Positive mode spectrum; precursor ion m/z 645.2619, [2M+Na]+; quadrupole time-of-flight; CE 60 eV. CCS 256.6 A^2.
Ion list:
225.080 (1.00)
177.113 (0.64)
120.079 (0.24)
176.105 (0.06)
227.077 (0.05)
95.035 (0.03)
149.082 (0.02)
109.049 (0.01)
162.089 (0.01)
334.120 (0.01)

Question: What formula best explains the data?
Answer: C16H22FNO2S
Question: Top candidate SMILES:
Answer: CC(C(=O)NC1CCCCC1)S(=O)Cc1cccc(F)c1
